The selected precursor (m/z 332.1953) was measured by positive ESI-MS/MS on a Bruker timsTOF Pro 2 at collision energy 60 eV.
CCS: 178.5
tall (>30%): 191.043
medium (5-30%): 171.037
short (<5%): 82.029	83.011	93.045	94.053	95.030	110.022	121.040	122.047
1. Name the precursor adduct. [M+H]+
2. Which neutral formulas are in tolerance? C16H24F3N3O (+2.6 ppm), C14H29N5S2 (+4.8 ppm), C9H21F4N9 (+7.3 ppm), C15H26FN3O4 (-8.2 ppm); 24 CHNOPSFCl formulas within 10 ppm
3. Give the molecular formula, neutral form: C16H24F3N3O
4. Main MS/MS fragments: 191.043 C7H6F3N2O+; 171.037 C7H5F2N2O+
5. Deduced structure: C(C)(C)C1(C)CCN(C(=O)c2cn(CC(F)(F)F)nc2C)CC1
